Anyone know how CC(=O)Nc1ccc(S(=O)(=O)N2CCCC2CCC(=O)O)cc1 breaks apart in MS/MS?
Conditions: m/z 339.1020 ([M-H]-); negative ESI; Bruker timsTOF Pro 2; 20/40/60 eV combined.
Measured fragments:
# +++ (above 30% of base peak)
253.102, 297.092, 339.103
# ++ (5-30%)
133.054, 134.061, 156.013, 171.024, 295.113
Collision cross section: 171.5
